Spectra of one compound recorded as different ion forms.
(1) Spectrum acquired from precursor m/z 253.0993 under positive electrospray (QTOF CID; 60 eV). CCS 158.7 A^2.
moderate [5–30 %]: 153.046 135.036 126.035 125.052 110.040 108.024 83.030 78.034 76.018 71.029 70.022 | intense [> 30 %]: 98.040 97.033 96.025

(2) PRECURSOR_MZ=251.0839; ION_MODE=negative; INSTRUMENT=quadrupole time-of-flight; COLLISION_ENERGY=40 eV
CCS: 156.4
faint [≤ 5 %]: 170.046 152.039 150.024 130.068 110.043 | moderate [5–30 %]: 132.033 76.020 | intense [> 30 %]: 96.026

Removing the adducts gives 252.0920 from 253.0993 as [M+H]+, 252.0912 from 251.0839 as [M-H]-.
Q: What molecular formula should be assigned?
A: C12H13FN2O3
Q: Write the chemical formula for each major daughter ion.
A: from the [M+H]+ precursor, 153.046 C7H6FN2O+, 126.035 C6H5FNO+, 98.040 C5H5FN+, 97.033 C5H4FN+, 96.025 C5H3FN+
Q: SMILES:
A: O=C(O)CN(CC1CC1)C(=O)c1cncc(F)c1
